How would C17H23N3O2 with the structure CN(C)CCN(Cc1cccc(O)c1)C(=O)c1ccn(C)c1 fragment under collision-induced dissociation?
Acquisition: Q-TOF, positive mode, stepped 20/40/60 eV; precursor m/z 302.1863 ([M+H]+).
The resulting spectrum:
77.0396 46 C6H5+
107.0496 248 C7H7O+
108.0455 281 C6H6NO+
151.0873 125 C8H11N2O+
214.0872 43 C13H12NO2+
257.1296 999 C15H17N2O2+
302.1865 43 C17H24N3O2+
CCS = 173.5
